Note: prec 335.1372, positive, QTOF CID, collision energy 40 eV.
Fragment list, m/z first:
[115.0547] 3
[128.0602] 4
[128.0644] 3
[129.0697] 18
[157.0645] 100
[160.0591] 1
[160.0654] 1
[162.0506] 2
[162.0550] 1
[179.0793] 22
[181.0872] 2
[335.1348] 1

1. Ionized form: [M+Na]+
2. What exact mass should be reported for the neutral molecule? 312.1474
3. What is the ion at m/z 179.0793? C7H12N2NaO2+
4. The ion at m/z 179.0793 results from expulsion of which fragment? C11H8O
5. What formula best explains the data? C18H20N2O3
6. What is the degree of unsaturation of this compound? 10
7. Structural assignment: O=C(CN1CCCCC1=O)NC(c1ccccc1)c1ccco1
